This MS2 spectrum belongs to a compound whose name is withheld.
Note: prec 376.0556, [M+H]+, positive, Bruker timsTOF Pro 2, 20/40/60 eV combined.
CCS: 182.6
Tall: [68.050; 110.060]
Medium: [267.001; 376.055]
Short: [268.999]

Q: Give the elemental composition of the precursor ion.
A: C14H19ClN3O3S2+
Q: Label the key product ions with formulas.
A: 267.001 C8H12ClN2O2S2+, 110.060 C6H8NO+, 68.050 C4H6N+
Q: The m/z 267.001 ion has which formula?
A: C8H12ClN2O2S2+
Q: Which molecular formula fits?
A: C14H18ClN3O3S2
Q: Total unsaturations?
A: 7
Q: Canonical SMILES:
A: Cc1noc(C)c1CN1CCN(S(=O)(=O)c2ccc(Cl)s2)CC1
Q: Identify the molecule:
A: 1-[(5-chlorothiophen-2-yl)sulfonyl]-4-[(3,5-dimethyl-1,2-oxazol-4-yl)methyl]piperazine
